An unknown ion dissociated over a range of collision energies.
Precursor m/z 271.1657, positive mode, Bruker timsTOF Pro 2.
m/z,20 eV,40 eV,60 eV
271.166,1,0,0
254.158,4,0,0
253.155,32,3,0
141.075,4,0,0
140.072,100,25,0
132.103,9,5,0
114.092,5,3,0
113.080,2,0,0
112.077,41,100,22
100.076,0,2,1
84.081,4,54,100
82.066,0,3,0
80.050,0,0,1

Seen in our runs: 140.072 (C7H10NO2+) tops the low-energy scan, 84.081 (C5H10N+) tops the high-energy scan.
1. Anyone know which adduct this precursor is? [M+H]+
2. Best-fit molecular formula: C13H22N2O4
3. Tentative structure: COC1CC(CO)N(C(=O)CN2CCCCC2=O)C1
4. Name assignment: 1-{2-[(2S,4S)-2-(hydroxymethyl)-4-methoxypyrrolidin-1-yl]-2-oxoethyl}piperidin-2-one
